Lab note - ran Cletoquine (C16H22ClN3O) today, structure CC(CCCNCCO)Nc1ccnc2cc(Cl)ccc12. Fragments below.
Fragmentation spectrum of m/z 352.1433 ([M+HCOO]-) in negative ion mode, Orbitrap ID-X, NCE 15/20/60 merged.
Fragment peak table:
+++, >30%: [177.0215	306.1377 [C16H21ClN3O-]]
++, 5-30%: [44.9976]
